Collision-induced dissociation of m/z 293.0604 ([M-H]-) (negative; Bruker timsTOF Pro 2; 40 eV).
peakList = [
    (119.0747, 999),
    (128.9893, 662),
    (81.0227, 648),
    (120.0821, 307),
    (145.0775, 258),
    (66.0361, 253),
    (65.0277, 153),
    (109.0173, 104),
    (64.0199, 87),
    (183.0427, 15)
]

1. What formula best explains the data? C13H14N2O4S
2. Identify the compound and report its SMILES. Cc1ccc(NS(=O)(=O)c2c[nH]c(C(=O)O)c2)cc1C
